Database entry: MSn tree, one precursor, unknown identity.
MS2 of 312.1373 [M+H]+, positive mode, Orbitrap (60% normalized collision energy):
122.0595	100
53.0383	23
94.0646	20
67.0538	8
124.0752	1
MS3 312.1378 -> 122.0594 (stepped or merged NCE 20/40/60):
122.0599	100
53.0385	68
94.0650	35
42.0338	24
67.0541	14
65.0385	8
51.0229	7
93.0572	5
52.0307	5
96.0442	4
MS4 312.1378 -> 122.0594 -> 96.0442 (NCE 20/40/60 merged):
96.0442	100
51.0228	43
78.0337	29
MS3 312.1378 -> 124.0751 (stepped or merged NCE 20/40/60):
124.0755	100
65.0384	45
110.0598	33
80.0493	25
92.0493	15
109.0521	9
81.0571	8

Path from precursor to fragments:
C14H22N3O3S+ -(C7H14N2O2S)-> C7H8NO+ -(C2H2)-> C5H6NO+
C14H22N3O3S+ -(C7H12N2O2S)-> C7H10NO+
Best-fit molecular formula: C14H21N3O3S. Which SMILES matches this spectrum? COc1ccc(CN2CCN(S(=O)(=O)C3CC3)CC2)cn1. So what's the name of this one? 1-(CYCLOPROPANESULFONYL)-4-[(6-METHOXYPYRIDIN-3-YL)METHYL]PIPERAZINE.
